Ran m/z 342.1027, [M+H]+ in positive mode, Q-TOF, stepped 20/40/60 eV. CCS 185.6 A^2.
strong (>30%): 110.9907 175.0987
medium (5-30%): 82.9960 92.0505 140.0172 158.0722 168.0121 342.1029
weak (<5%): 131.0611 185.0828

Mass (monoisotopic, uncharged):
341.0946
Q: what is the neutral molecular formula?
C16H15N5O2S
Deduced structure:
O=C(CNC(=O)c1ccsc1)Nc1cnn(Cc2ccccn2)c1
